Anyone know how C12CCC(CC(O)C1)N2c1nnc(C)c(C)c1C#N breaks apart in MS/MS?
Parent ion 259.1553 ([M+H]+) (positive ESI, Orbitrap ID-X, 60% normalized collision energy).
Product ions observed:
strong (>30%): 67.054 [C5H7+] 91.054 [C7H7+] 149.082 [C7H9N4+]
medium (5-30%): 55.054 [C4H7+] 65.038 [C5H5+] 77.038 [C6H5+] 93.070 [C7H9+] 95.049 [C6H7O+] 105.044 [C6H5N2+] 134.071 [C7H8N3+] 148.087 161.082 [C8H9N4+] 173.082 [C9H9N4+] 175.098 [C9H11N4+] 215.129 [C12H15N4+]
weak (<5%): 41.038 [C3H5+] 43.018 [C2H3O+] 57.033 [C3H5O+] 94.065 [C6H8N+] 132.055 [C7H6N3+]
